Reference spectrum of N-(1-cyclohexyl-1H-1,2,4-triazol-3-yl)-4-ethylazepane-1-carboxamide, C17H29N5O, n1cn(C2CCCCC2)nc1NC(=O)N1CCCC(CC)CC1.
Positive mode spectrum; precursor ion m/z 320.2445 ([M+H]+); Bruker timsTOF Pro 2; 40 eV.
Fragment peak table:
69.0699 95
83.0856 44
84.0811 33
98.0967 68
111.0306 590
112.1121 25
126.1283 21
128.1440 999
154.1233 293
193.1086 38
220.1559 39
238.1671 409
Ion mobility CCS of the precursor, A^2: 187.5
